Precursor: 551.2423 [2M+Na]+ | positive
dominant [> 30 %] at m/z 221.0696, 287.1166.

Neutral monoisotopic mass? 264.1263
Formula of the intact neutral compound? C17H16N2O
What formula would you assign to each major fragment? 287.1166 C17H16N2NaO+; 221.0696 C12H10N2NaO+
SMILES: O=C(Nc1cccc2cccnc12)C1CC2C=CC1C2
Which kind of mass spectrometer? Bruker timsTOF Pro 2
Energy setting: 20/40/60 eV combined
CCS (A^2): 236.7
